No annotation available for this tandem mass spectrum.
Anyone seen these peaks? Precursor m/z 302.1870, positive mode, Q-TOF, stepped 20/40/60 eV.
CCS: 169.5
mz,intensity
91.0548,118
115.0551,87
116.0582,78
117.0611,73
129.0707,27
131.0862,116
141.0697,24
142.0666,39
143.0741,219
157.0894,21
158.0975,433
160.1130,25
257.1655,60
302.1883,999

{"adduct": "[M+H]+", "neutral_mass": "301.1790", "precursor_ion": "C17H24N3O2+", "fragments": "158.0975 C11H12N+; 143.0741 C10H9N+; 91.0548 C7H7+", "diagnostic_ions": "91.0548 = benzyl/tropylium", "formula": "C17H23N3O2", "rdbe": "8", "groups": "amide, alcohol, tertiary amine, nitrile, benzene ring, piperidine", "smiles": "CC(C)(C#N)c1ccccc1CN1CCCC(O)(C(N)=O)C1"}
